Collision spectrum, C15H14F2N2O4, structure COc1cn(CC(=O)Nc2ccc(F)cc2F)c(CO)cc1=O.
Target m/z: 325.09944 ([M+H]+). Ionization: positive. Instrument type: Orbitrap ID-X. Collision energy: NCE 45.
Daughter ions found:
peak_mz = { 127.03510, 137.04698, 138.05470, 140.03394, 140.07037, 142.04608, 150.03482, 152.07037, 154.04944, 155.05740, 156.06515, 168.06534, 196.06021, 325.09906 };
RelativeIntensity = { 10, 2, 100, 4, 2, 43, 2, 6, 7, 4, 37, 11, 24, 28 };
label = ["", "C7H7NO2+", "C7H8NO2+", "C6H6NO3+", "C7H10NO2+", "C7H6F2N+", "C8H5FNO+", "C8H10NO2+", "C7H8NO3+", "C7H9NO3+", "C7H10NO3+", "C8H10NO3+", "C9H10NO4+", "C15H15F2N2O4+"]
